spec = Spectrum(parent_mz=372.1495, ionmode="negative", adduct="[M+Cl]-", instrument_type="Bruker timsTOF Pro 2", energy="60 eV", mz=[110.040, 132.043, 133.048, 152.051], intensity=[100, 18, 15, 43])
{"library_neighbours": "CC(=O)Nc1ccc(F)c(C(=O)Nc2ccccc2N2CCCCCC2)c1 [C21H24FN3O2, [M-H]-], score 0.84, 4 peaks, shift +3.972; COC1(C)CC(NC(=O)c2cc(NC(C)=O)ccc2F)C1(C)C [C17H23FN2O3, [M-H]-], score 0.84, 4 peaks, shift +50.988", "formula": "C17H24FN3O3", "fragments": "152.051 C8H7FNO-, 110.040 C6H5FN-", "rdbe": "7", "smiles": "CCC(CO)N1CCN(C(=O)c2cc(NC(C)=O)ccc2F)CC1"}
